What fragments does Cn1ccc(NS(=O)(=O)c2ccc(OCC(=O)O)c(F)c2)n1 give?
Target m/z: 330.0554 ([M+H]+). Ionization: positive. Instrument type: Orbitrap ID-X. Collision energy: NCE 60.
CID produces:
[205.0641,3],
[204.0563,4],
[191.0485,2],
[190.0407,4],
[176.0615,2],
[166.0533,2],
[165.0454,6],
[149.0505,2],
[97.0630,79],
[96.0552,100],
[69.0443,23],
[54.0336,12],
[52.0179,3],
[42.0336,6]
